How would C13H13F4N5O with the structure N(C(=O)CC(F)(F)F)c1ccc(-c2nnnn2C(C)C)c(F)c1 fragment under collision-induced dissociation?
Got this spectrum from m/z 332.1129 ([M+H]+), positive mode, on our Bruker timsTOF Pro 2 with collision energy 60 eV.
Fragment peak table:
{"peaks": [[137.051, 100.0], [138.035, 86.1], [117.045, 58.5], [90.034, 33.1], [150.047, 31.4], [111.005, 23.1], [111.048, 16.4], [163.031, 14.6]]}
